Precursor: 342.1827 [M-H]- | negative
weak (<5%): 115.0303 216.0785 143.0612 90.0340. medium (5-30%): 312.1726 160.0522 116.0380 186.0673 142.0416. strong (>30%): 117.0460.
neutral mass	343.1896
formula	C19H25N3O3
fragments	312.1726 C18H22N3O2-; 160.0522 C8H6N3O-; 117.0460 C7H5N2-
rdbe	9
smiles	O1CCC(NC(=O)c2ccc3[nH]c(CO)nc3c2)CC12CCCCC2
instrument	Bruker timsTOF Pro 2
collision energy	60 eV
ccs	196.5
